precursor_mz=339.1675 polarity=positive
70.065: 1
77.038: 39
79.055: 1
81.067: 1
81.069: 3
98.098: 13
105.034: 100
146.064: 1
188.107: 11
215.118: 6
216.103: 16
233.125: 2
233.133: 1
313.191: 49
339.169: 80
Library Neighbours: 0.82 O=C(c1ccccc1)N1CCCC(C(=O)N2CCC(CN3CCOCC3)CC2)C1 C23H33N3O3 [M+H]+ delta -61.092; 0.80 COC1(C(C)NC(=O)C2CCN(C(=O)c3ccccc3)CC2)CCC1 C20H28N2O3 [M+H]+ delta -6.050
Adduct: [M+Na]+
Candidate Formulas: C18H24N2O3 (-1.3 ppm), C12H25N6O2P (+2.0 ppm), C18H24F4 (-9.9 ppm); 25 CHNOPSFCl formulas within 10 ppm
Formula: C18H24N2O3
Groups: amide, lactam, methoxy, benzene ring
Name: 3-cyclopropyl-N-(2,2-dimethyl-6-oxopiperidin-3-yl)-4-methoxybenzamide
Smiles: O=C(NC1CCC(=O)NC1(C)C)c1ccc(OC)c(C2CC2)c1
Instrument: Bruker timsTOF Pro 2
Collision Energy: stepped 20/40/60 eV
Ccs: 190.4
